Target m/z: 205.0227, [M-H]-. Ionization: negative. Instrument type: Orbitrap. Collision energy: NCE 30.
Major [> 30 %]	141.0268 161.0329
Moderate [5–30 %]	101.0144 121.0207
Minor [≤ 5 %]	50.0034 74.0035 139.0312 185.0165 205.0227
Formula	C7H5F3N2O2
Smiles	Nc1ccc(C(F)(F)F)nc1C(=O)O
